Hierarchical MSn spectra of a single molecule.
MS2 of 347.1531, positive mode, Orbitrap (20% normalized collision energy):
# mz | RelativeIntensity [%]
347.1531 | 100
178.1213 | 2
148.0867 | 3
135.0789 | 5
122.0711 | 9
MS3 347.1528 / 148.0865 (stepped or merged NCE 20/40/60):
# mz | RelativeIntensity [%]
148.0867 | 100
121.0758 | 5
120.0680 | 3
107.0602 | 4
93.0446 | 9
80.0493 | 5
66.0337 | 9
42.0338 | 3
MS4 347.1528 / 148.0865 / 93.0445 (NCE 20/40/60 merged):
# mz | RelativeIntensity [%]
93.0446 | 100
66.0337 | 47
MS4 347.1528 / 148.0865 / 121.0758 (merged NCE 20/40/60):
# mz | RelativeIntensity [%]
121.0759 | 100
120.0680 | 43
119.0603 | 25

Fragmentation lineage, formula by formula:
C17H23N4O2S+, minus C9H13NO2S gives C8H10N3+, minus C3H5N gives C5H5N2+
C17H23N4O2S+, minus C9H13NO2S gives C8H10N3+, minus CHN gives C7H9N2+
1. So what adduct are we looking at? [M+H]+
2. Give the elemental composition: C17H22N4O2S
3. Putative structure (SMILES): Cc1ccc(N2CC(N(C)S(=O)(=O)CCc3ccccc3)C2)nn1
